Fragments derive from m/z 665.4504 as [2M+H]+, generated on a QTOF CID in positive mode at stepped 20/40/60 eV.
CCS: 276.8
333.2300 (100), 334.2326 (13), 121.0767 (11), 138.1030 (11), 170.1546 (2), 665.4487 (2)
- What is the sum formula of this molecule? C18H28N4O2
- What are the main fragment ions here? 333.2300 C18H29N4O2+, 138.1030 C7H12N3+, 121.0767 C7H9N2+
- Assigned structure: O=C(NC1CCC2(CCOCC2)CC1)NC1CCc2[nH]ncc2C1
